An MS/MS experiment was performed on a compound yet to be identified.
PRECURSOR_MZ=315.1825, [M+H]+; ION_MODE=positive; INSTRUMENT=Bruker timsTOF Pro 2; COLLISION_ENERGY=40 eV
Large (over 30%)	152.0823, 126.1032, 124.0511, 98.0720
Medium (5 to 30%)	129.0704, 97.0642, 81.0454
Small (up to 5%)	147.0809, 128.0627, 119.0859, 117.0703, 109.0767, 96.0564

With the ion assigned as [M+H]+, the free molecule has mass 315.1825 - 1.0073 = 314.1752.
28 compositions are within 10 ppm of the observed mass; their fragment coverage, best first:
C17H22N4O2 +3.0 ppm, 100%
C10H19FN10O +7.9 ppm, 100%
C14H23FN4O3 -0.6 ppm, 95%
Parsimony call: C17H22N4O2 (+3.0 ppm, RDBE 9) beats C10H19FN10O, which covers the fragments equally but needs more heteroatom kinds.
Can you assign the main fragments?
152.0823 C7H10N3O+, loss of C10H13NO
129.0704 C10H9+, loss of C7H14N4O2
126.1032 C6H12N3+, loss of C11H11NO2
124.0511 C5H6N3O+, loss of C12H17NO
98.0720 C4H8N3+, loss of C13H15NO2
Substructure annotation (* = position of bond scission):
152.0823 *C(=O)Nc1c(C)cnn1CC
129.0704 *C1CCc2ccccc2C1*
126.1032 *Nc1c(C)cnn1CC
124.0511 *C(=O)Nc1c(C)cnn1*
These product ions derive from CCn1ncc(C)c1NC(=O)NC1c2ccccc2CCC1O, molecular formula C17H22N4O2.
